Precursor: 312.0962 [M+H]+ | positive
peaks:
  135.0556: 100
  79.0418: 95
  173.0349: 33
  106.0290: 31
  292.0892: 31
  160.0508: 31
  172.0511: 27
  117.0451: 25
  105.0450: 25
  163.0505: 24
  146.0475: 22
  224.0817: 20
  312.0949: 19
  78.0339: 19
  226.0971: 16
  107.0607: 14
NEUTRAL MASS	311.0882
FORMULA	C14H12F3N3O2
FRAGMENTS	173.0349 C9H5N2O2+; 135.0556 C7H7N2O+; 79.0418 C5H5N+
SMILES	c1ccc(-c2nc(C(=O)NC3(CC(F)(F)F)CC3)co2)cn1
INSTRUMENT	Bruker timsTOF Pro 2
COLLISION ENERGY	40 eV
CCS	178.2
